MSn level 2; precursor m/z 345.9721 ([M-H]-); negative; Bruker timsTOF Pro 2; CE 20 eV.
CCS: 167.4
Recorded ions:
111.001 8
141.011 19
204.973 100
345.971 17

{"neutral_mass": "346.9786", "precursor_ion": "C13H10Cl2NO4S-", "fragments": "204.973 C7H6ClO3S-; 141.011 C7H6ClO-; 111.001 C6H4Cl-", "formula": "C13H11Cl2NO4S", "rdbe": "8", "smiles": "c1(Cl)ccc(O)c(NS(=O)(=O)c2cc(Cl)ccc2OC)c1"}
